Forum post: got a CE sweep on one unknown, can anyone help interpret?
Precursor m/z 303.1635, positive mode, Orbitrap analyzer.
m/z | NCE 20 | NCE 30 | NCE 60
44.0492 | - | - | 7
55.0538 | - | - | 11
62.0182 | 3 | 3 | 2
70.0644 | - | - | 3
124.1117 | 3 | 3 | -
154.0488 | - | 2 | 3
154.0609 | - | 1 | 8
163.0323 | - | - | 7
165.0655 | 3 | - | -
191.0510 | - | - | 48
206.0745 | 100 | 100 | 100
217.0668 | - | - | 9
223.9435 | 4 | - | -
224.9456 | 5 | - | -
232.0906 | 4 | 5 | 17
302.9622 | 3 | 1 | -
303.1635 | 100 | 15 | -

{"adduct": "[M+H]+", "fragments": "232.0906 C12H14N3S+, 206.0745 C10H12N3S+, 191.0510 C9H9N3S+, 55.0538 C4H7+", "formula": "C16H22N4S", "smiles": "C1(N2CCN(c3ncnc4sc(CC)cc34)CC2)CCC1"}
